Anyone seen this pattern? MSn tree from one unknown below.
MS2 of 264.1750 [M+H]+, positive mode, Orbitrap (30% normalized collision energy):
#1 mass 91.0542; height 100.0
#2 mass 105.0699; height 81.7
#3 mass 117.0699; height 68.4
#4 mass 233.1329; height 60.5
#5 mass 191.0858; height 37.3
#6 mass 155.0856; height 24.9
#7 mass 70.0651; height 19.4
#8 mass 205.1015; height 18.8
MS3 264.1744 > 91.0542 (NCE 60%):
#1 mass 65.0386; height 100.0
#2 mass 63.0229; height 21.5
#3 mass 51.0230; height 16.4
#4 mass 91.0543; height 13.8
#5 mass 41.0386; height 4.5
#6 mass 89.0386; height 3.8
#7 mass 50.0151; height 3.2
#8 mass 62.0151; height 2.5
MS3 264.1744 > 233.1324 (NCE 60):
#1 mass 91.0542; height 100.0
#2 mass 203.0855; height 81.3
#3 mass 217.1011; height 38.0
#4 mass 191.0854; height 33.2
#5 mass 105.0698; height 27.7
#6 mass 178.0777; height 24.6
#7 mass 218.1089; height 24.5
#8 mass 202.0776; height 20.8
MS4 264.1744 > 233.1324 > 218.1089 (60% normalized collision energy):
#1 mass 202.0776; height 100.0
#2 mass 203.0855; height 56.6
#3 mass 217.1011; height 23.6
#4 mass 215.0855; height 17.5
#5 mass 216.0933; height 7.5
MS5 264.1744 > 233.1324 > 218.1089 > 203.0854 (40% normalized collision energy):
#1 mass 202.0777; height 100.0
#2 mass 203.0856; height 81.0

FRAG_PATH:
C19H22N+ -(C12H15N)-> C7H7+
C19H22N+ -(CH5N)-> C18H17+ -(CH3)-> C17H14+ -(CH3)-> C16H11+
{"formula": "C19H21N", "class": "Dibenzocycloheptenes", "smiles": "CNCCC=C1c2ccccc2CCc2ccccc21", "name": "nortriptyline"}
